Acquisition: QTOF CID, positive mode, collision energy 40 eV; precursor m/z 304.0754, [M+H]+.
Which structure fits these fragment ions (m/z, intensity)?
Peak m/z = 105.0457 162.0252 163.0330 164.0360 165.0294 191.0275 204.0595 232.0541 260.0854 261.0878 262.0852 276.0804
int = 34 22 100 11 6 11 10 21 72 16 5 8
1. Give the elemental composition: C14H13N3O3S
2. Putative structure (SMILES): O=C(O)C1CCCN1C(=O)c1cnc(-c2ccncc2)s1
